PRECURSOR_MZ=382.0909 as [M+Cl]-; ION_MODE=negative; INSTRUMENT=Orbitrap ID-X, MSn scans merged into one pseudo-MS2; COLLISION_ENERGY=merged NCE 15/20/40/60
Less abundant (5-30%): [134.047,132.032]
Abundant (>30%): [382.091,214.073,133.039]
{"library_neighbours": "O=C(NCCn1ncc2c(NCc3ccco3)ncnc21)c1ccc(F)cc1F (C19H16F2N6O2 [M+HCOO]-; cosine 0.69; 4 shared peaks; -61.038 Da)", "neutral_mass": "347.1230", "candidate_formulas": "C16H24ClFNO2P (-0.6 ppm), C20H23Cl2N (+2.1 ppm), C15H17N5O5 (-4.2 ppm); 35 CHNOPSFCl formulas within 5 ppm", "formula": "C15H17N5O5", "precursor_ion": "C15H17ClN5O5-", "class": "Purine nucleosides", "np_class": "Alkaloids > Pseudoalkaloids > Purine alkaloids", "groups": "alcohol, furan, imidazole, pyrimidine", "name": "Kinetin riboside", "smiles": "OCC1OC(n2cnc3c(NCc4ccco4)ncnc32)C(O)C1O", "reported_from": "Cocos nucifera"}
